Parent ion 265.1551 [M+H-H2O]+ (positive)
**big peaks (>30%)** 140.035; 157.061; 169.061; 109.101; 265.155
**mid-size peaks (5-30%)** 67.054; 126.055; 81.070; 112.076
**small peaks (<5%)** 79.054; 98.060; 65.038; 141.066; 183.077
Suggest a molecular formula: C14H22N2O4
Note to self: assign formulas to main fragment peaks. 169.061 C7H9N2O3+, 157.061 C6H9N2O3+, 140.035 C6H6NO3+, 109.101 C8H13+, 67.054 C5H7+
What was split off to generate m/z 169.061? C7H12
Best-matching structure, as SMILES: COCc1cc(C(=O)NCC(O)C2CCCCC2)no1
Compound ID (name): N-(2-cyclohexyl-2-hydroxyethyl)-5-(methoxymethyl)-1,2-oxazole-3-carboxamide
MS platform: Bruker timsTOF Pro 2
Which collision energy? 20/40/60 eV combined
CCS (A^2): 162.2
